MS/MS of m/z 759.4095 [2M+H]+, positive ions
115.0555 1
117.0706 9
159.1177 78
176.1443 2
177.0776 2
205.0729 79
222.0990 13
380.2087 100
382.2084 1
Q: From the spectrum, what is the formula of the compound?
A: C21H25N5O2
Q: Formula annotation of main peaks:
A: 380.2087 C21H26N5O2+; 222.0990 C9H12N5O2+; 205.0729 C9H9N4O2+; 159.1177 C12H15+; 117.0706 C9H9+
Q: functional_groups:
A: amide, benzene ring, pyrazole, pyrimidine
Q: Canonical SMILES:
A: Cn1ncc2c(=O)[nH]c(CCC(=O)NC3CCC(C)(C)c4ccccc43)nc21
Q: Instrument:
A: Bruker timsTOF Pro 2
Q: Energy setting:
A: stepped 20/40/60 eV
Q: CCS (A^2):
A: 275.4
